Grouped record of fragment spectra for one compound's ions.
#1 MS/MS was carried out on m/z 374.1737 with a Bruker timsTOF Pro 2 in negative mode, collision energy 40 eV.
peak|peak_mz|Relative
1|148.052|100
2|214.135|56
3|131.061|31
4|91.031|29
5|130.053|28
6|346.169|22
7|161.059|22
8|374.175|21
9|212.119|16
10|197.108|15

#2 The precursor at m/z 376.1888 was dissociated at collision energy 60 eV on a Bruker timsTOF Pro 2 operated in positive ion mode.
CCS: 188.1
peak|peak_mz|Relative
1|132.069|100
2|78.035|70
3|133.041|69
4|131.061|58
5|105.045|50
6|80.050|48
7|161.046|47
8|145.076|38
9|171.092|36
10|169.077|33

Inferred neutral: 375.1810 from 374.1737 as [M-H]-; 375.1815 from 376.1888 as [M+H]+
formula: C20H21N7O
fragments: from the [M+H]+ precursor, 161.046 C7H5N4O+, 132.069 C8H8N2+, 131.061 C8H7N2+, 80.050 C5H6N+, 78.035 C5H4N+
smiles: Cn1nnc2c(C(=O)N3CCC(Cc4nc5ccccc5[nH]4)CC3)ccnc21
